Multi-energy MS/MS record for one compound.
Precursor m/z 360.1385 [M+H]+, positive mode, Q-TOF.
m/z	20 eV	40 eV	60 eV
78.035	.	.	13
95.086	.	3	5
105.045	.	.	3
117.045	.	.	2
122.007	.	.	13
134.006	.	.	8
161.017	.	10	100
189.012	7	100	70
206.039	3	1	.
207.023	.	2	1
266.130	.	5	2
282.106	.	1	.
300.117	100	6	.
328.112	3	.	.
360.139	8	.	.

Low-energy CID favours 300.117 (C16H18N3OS+), whereas high-energy CID favours 161.017 (C8H5N2S+).
{"formula": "C18H21N3O3S", "smiles": "COC(=O)C1(NC(=O)c2csc(-c3ccccn3)n2)CCC(C)CC1"}
